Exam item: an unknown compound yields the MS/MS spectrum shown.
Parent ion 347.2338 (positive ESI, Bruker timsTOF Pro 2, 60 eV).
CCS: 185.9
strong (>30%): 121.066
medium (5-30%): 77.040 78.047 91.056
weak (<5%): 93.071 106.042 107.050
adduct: [M+H]+
precursor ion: C20H31N2O3+
diagnostic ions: 121.066 = methoxybenzyl; 91.056 = benzyl/tropylium; 77.040 = phenyl
formula: C20H30N2O3
groups: amide, methoxy, tertiary amine, benzene ring
smiles: C1CN(Cc2ccc(OC)cc2)CCN(C(=O)C2CCOC(C)C2)C1
